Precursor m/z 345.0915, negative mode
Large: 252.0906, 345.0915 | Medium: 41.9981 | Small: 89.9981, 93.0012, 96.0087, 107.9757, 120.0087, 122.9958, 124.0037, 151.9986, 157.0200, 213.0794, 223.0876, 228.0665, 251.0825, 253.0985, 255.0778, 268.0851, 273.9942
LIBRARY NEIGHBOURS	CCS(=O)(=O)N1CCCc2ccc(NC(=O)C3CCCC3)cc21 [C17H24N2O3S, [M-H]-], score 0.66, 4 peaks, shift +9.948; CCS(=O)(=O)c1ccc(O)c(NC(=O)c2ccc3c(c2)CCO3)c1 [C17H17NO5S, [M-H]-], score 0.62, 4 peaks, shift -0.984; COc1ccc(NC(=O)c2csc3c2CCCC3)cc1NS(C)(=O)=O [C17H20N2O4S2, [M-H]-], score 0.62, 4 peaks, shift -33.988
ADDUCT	[M-H]-
FORMULA	C17H18N2O4S
FRAGMENTS	252.0906 C15H12N2O2-, 251.0825 C15H11N2O2-, 89.9981 C5NO-, 41.9981 CNO-
SMILES	CCS(=O)(=O)c1c[nH]c(=O)c(C(=O)N2CCCc3ccccc32)c1
INSTRUMENT	Orbitrap ID-X
COLLISION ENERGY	stepped or merged NCE 20/45/60
